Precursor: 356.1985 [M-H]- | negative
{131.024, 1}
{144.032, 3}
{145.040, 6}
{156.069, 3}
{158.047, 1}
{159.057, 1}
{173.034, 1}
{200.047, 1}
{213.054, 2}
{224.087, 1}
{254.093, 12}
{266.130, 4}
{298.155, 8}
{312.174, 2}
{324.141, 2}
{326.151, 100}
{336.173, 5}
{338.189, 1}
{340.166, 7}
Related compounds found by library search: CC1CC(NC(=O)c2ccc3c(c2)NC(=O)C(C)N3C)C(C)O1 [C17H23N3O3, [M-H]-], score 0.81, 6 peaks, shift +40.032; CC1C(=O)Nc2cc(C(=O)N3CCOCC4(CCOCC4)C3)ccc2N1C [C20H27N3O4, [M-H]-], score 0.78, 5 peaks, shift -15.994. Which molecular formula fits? C20H27N3O3. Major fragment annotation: 340.166 C19H22N3O3-; 326.151 C18H20N3O3-; 298.155 C17H20N3O2-; 266.130 C16H16N3O-; 156.069 C10H8N2-; 145.040 C8H5N2O-; 144.032 C8H4N2O-. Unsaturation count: 9. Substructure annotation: amide; lactam; aniline nitrogen; benzene ring; piperidine. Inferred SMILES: CC1C(=O)Nc2cc(C(=O)N3CCC(C4CCCO4)CC3)ccc2N1C. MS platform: Bruker timsTOF Pro 2. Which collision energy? 60 eV. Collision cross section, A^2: 201.4.
